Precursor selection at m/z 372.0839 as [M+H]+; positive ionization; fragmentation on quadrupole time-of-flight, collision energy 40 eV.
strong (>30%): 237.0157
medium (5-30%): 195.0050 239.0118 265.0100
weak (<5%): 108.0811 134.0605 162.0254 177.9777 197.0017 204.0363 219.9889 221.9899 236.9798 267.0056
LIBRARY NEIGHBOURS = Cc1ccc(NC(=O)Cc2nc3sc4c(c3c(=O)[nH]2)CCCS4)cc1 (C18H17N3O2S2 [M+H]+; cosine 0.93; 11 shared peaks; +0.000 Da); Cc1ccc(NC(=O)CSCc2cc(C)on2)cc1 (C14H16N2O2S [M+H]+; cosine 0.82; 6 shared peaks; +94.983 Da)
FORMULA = C18H17N3O2S2
FRAGMENTS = 265.0100 C11H9N2O2S2+, 237.0157 C10H9N2OS2+, 195.0050 C8H7N2S2+
SMILES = Cc1cccc(NC(=O)Cc2nc3sc4c(c3c(=O)[nH]2)CCCS4)c1
NAME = N-(3-methylphenyl)-2-{3-oxo-8,10-dithia-4,6-diazatricyclo[7.4.0.0,2,7]trideca-1(9),2(7),5-trien-5-yl}acetamide
